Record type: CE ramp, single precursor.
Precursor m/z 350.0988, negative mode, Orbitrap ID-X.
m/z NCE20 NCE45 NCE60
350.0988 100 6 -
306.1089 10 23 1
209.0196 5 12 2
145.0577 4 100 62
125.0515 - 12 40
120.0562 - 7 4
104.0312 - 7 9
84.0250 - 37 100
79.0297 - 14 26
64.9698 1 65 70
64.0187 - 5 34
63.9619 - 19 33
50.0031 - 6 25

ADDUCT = [M-H]-
FORMULA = C13H19F2N3O4S
SMILES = Cc1nn(C)c(S(=O)(=O)N2CCCC(CC(=O)O)C2)c1C(F)F
